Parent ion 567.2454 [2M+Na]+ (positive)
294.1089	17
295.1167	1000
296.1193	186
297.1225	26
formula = C14H16N4O2
fragments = 295.1167 C14H16N4NaO2+
instrument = Bruker timsTOF Pro 2
collision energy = 20 eV
ccs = 237.6
